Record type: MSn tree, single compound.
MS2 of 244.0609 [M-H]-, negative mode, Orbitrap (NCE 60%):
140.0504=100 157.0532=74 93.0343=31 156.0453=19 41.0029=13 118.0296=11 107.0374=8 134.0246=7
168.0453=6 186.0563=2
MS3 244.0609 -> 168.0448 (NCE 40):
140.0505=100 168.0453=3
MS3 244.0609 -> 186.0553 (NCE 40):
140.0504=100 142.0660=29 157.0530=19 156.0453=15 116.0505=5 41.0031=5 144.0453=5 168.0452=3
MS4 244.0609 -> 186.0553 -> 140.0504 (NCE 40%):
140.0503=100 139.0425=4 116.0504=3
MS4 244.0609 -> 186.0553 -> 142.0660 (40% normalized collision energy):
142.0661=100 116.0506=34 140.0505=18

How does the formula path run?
C13H10NO4- -(C2H4O3)-> C11H6NO-
C13H10NO4- -(C2H2O2)-> C11H8NO2- -(CH2O2)-> C10H6N-
C13H10NO4- -(C2H2O2)-> C11H8NO2- -(CO2)-> C10H8N-
FORMULA: C13H11NO4
SMILES: COc1ccccc1-n1cc(C(=O)O)ccc1=O
